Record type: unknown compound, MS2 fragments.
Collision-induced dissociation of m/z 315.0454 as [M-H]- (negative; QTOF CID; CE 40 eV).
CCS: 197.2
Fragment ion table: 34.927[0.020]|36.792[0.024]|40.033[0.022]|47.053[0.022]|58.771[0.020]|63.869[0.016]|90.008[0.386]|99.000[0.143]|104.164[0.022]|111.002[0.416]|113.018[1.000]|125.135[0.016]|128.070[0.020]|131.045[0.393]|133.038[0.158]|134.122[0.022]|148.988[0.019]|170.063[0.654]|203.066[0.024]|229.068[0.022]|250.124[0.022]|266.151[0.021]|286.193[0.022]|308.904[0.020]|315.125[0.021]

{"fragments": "170.063 C11H8NO-, 113.018 C4H5N2S-, 111.002 C4H3N2S-", "formula": "C15H12N2O4S", "rdbe": "11", "groups": "carboxylic acid; amide; benzene ring; furan; thiazole", "smiles": "Cc1c(C(=O)NCc2nc(C(=O)O)cs2)oc2ccccc12"}
